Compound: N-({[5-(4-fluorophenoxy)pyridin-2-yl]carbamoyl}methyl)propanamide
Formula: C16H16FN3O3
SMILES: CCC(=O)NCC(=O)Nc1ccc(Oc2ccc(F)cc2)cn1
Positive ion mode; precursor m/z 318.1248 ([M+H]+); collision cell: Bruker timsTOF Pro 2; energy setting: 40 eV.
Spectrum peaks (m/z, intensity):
94.0538[9] 133.0458[3] 188.0515[7] 205.0780[100] 215.0628[2] 217.0783[14] 243.0940[5] 245.0736[23]
Ion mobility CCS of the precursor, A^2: 177.2
